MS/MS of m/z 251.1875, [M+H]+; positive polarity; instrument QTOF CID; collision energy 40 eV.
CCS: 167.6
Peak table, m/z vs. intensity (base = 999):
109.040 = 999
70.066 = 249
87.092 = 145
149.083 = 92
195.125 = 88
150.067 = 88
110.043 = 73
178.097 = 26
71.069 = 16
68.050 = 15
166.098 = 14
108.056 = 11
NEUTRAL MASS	250.1794
PRECURSOR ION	C13H23N4O+
FRAGMENTS	195.125 C9H15N4O+; 150.067 C7H8N3O+; 149.083 C7H9N4+; 109.040 C5H5N2O+; 87.092 C4H11N2+; 70.066 C4H8N+
NEUTRAL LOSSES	C4H8 (butene) to 195.125
DIAGNOSTIC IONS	70.066 = pyrrolinium (proline/pyrrolidine immonium)
FORMULA	C13H22N4O
RDBE	5
GROUPS	amide; primary amine; pyrrolidine; pyrazole
SMILES	Cc1cc(C(=O)N2CCC(N)C2)nn1C(C)(C)C
